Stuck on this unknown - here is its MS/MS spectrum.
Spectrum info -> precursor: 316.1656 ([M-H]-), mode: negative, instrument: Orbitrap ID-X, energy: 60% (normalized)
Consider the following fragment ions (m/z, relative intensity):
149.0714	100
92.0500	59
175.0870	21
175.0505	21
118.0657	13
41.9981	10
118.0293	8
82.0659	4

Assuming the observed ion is [M-H]-, M is 316.1656 + 1.0073 = 317.1729 Da.
12 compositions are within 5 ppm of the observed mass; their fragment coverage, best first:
C17H23N3O3 -3.4 ppm, 100%
C11H24N7O2P -0.1 ppm, 91%
C10H20FN9O2 +1.5 ppm, 91%
Fragment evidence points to C17H23N3O3; deviation -3.4 ppm, 8 rings plus double bonds.
Assign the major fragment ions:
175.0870 C10H11N2O-, loss of C7H11NO2
175.0505 C9H7N2O2-, loss of C8H15NO
149.0714 C8H9N2O-, loss of C9H13NO2
118.0657 C8H8N-, loss of C9H14N2O3
118.0293 C7H4NO-, loss of C10H18N2O2
92.0500 C6H6N-, loss of C11H16N2O3
82.0659 C5H8N-, loss of C12H14N2O3
41.9981 CNO-, loss of C16H22N2O2; cyanate
Fragments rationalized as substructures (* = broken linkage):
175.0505 *C(=O)Nc1cccc(C(=O)NC)c1
149.0714 *Nc1cccc(C(=O)NC)c1
92.0500 *Nc1cccc(*)c1
Match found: C17H23N3O3 / CNC(=O)c1cccc(NC(=O)C2(N3CCOCC3)CCC2)c1
